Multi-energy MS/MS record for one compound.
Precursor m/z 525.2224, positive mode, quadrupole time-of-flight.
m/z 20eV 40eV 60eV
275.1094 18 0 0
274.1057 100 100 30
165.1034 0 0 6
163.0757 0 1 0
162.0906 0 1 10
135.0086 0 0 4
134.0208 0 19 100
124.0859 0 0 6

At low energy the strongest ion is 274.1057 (C13H17NNaO4+), but at high energy 134.0208 (C5H5NNaO2+) outgrows it.
Selected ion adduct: [2M+Na]+
Suggest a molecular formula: C13H17NO4
Compound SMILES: O=C(O)CC1(NC(=O)c2ccco2)CCCCC1
